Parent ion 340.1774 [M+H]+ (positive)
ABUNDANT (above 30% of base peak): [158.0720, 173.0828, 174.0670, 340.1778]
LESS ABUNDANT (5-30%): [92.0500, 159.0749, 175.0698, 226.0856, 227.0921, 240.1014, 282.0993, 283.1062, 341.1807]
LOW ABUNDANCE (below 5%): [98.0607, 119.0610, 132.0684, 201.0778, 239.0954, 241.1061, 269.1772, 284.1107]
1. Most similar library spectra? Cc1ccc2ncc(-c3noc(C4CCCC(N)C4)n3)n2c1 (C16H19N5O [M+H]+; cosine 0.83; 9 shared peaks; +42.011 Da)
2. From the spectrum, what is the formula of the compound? C18H21N5O2
3. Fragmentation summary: 282.0993 C14H12N5O2+; 174.0670 C9H8N3O+; 173.0828 C9H9N4+
4. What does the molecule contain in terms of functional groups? lactam; pyridine; imidazole
5. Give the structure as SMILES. Cc1ccc2ncc(-c3noc(C4(CC(C)C)CCNC4=O)n3)n2c1
6. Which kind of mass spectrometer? Bruker timsTOF Pro 2
7. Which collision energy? 40 eV
8. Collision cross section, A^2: 186.1
